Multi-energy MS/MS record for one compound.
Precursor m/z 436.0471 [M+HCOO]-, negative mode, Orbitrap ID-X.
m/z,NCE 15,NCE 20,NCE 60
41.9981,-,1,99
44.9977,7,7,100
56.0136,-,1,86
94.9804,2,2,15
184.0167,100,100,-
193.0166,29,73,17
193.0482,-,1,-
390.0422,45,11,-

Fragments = 390.0422 C18H14Cl2N3O3-; 193.0166 C9H6ClN2O-; 184.0167 C8H7ClNO2-; 56.0136 C2H2NO-; 41.9981 CNO-
Formula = C18H15Cl2N3O3
Smiles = COc1cc(C(=O)NCCc2nc(-c3cccc(Cl)c3)no2)ccc1Cl
Name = 4-chloro-N-{2-[3-(3-chlorophenyl)-1,2,4-oxadiazol-5-yl]ethyl}-3-methoxybenzamide
